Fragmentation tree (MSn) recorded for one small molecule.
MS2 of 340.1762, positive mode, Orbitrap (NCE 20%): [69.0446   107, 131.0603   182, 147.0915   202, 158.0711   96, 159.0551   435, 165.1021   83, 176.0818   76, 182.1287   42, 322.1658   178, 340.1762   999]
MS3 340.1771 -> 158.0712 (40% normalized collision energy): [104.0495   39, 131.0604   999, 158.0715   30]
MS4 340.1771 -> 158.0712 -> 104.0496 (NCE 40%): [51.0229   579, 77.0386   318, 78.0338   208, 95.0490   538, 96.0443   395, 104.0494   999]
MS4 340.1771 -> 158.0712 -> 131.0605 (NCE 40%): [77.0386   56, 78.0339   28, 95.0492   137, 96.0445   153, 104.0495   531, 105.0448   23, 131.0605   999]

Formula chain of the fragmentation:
C18H22N5O2+ -(C9H14N2O2)-> C9H8N3+ -(C2H2N2)-> C7H6N+
C18H22N5O2+ -(C9H14N2O2)-> C9H8N3+ -(CHN)-> C8H7N2+
1. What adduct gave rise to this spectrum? [M+H]+
2. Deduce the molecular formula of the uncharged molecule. C18H21N5O2
3. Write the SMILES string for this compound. O=C(Cc1c[nH]c2cccnc12)NC1CC(Cn2cccn2)CC1O
